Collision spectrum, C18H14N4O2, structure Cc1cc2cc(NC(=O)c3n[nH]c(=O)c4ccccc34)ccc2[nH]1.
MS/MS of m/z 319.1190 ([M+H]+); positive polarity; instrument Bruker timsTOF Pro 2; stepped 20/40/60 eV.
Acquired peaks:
319.119 56
301.109 36
173.036 62
147.092 42
146.083 29
145.077 26
145.040 91
132.066 7
130.066 23
117.045 25
103.054 10
90.034 100
